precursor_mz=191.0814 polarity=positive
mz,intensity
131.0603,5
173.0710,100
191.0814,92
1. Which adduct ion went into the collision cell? [M+H]+
2. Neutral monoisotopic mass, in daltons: 190.0742
3. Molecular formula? C10H10N2O2
4. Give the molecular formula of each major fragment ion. 173.0710 C10H9N2O+; 131.0603 C8H7N2+
5. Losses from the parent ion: H2O (water) to 173.0710, C2H4O2 (acetic acid) to 131.0603
6. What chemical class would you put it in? Organoheterocyclic compounds / Benzimidazoles
7. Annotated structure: O=C(O)CCc1nc2ccccc2[nH]1
8. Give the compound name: Procodazole
9. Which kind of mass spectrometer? Orbitrap ID-X
10. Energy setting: NCE 20
